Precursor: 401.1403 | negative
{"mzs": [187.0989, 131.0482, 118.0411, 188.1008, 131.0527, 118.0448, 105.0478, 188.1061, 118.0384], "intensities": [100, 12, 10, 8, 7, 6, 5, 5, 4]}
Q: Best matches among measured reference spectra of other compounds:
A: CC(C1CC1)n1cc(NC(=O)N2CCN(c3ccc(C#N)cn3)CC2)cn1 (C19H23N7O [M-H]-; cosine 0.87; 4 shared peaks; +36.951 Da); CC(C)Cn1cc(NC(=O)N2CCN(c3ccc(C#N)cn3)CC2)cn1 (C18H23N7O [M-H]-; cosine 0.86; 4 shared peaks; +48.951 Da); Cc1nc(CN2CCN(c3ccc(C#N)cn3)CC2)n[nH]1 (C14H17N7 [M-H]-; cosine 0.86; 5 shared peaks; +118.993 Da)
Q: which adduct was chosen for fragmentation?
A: [M+HCOO]-
Q: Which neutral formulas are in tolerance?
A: C17H20N6OS (+0.5 ppm), C13H23ClF2N4O3 (-1.6 ppm), C11H25ClN6O3S (+6.6 ppm); 80 CHNOPSFCl formulas within 10 ppm
Q: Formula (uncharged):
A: C17H20N6OS
Q: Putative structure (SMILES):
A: Cc1csc(C(C)NC(=O)N2CCN(c3ccc(C#N)cn3)CC2)n1
Q: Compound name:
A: 4-(5-cyanopyridin-2-yl)-N-[1-(4-methyl-1,3-thiazol-2-yl)ethyl]piperazine-1-carboxamide
Q: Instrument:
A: Bruker timsTOF Pro 2
Q: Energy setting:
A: 40 eV
Q: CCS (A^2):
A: 202.3
